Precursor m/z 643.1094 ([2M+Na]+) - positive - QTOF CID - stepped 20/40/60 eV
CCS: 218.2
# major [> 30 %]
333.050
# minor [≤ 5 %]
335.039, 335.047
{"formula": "C11H13F3N2O3S"}
